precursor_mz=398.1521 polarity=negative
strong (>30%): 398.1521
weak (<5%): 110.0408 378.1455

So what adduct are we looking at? [M-H]-. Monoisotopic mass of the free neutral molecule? 399.1608. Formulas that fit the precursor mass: C9H22F5N9OS (+1.4 ppm), C16H23ClFN7O2 (+2.0 ppm), C16H31ClFN3OS2 (+3.2 ppm), C22H18FN7 (-3.5 ppm), C17H31Cl2NO5 (+3.6 ppm); 60 CHNOPSFCl formulas within 5 ppm. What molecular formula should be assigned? C22H18FN7. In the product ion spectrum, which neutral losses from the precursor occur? FH (hydrogen fluoride) to 378.1455. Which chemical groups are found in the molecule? aniline nitrogen, benzene ring, pyridine, imidazole, aryl fluoride. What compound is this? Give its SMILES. c1ccc(-c2[nH]c(CNc3ccccc3F)nc2-c2ccc3ncnn3c2)nc1C. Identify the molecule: vactosertib. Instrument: Orbitrap ID-X. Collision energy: 20% (normalized).
